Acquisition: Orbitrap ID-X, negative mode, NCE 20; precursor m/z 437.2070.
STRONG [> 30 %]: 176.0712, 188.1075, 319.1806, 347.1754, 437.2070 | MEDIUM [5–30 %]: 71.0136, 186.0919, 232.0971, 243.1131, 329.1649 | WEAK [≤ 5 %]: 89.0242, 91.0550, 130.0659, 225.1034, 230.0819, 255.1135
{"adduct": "[M-H]-", "formula": "C25H30N2O5", "precursor_ion": "C25H29N2O5-", "class": "Amino acids, peptides, and analogues", "smiles": "CCOC(=O)C(CCc1ccccc1)NC(C)C(=O)N1Cc2ccccc2CC1C(=O)O", "name": "quinapril"}
